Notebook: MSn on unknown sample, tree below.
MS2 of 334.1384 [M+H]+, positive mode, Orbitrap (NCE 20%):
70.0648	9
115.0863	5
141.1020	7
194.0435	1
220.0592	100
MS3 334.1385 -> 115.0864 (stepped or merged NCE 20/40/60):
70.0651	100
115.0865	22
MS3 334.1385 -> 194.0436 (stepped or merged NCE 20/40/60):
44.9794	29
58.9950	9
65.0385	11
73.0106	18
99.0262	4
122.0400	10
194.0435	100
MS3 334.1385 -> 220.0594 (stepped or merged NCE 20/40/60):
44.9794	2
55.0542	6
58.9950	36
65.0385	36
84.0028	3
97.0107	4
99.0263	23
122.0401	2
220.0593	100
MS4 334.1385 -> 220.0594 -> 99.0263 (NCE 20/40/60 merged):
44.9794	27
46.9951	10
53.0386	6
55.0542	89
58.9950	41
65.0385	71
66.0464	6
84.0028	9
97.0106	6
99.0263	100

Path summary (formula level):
C17H21FN3OS+ -(C12H10FNS)-> C5H11N2O+
C17H21FN3OS+ -(C7H12N2O)-> C10H9FNS+
C17H21FN3OS+ -(C5H10N2O)-> C12H11FNS+
formula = C17H20FN3OS
smiles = N1CCCC1C(=O)NC(C)c1sc(-c2ccc(F)cc2)nc1C
